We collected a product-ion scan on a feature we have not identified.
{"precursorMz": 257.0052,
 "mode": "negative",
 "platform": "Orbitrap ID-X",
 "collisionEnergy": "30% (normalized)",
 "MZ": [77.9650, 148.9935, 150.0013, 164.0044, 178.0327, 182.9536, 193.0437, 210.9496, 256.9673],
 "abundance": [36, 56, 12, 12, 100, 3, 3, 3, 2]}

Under [M-H]-, neutral M equals 257.0052 + 1.0073 = 258.0125 Da.
The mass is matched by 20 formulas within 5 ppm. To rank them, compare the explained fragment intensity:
C9H10N2O3S2 -3.1 ppm, 98%
C7H4F2N6OS -4.1 ppm, 36%
C7H10ClF2N2O2P -4.5 ppm, 30%
C6H8F2N2O5S +1.1 ppm, 16%
C8H12ClFO4S -1.6 ppm, 5%
No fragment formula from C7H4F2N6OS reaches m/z 178.0327, yet C9H10N2O3S2 explains it as C9H8NOS-.
Assigned: C9H10N2O3S2; ppm error -3.1; rings + double bonds 6.
Fragment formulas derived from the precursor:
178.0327 C9H8NOS-, loss of HNO2S
150.0013 C7H4NOS-, loss of C2H5NO2S
148.9935 C7H3NOS-, loss of C2H6NO2S
77.9650 NO2S-, loss of C9H9NOS
Substructure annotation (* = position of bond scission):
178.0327 *c1nc2ccc(OCC)cc2s1
150.0013 *Oc1ccc2nc(*)sc2c1
148.9935 *Oc1ccc2nc(*)sc2c1
77.9650 *S(N)(=O)=O
Identified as ethoxzolamide (C9H10N2O3S2); SMILES: CCOc1ccc2nc(S(N)(=O)=O)sc2c1
What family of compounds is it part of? Organoheterocyclic compounds / Benzothiazoles
